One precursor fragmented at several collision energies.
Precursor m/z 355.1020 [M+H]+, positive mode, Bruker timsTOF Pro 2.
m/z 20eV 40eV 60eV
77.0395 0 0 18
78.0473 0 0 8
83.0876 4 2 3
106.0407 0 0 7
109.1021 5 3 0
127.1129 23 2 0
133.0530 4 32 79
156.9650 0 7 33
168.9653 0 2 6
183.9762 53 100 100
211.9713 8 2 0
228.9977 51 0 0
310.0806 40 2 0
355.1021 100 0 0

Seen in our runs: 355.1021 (C16H24BrN2O2+) tops the low-energy scan, 183.9762 (C7H7BrN+) tops the high-energy scan.
fragments	310.0806 C15H21BrNO+; 228.9977 C8H10BrN2O+; 183.9762 C7H7BrN+; 156.9650 C6H6Br+; 133.0530 C8H7NO+; 127.1129 C8H15O+; 77.0395 C6H5+
formula	C16H23BrN2O2
smiles	CC(CC1CCOCC1)NC(C(N)=O)c1cccc(Br)c1
